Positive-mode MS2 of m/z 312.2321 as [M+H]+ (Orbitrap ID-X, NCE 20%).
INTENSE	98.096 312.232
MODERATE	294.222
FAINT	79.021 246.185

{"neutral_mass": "311.2249", "candidate_formulas": "C21H29NO (-0.3 ppm), C13H31ClFN5 (-1.2 ppm), C14H26FN7 (+4.7 ppm); 6 CHNOPSFCl formulas within 5 ppm", "formula": "C21H29NO", "name": "biperiden", "smiles": "OC(CCN1CCCCC1)(c1ccccc1)C1CC2C=CC1C2"}
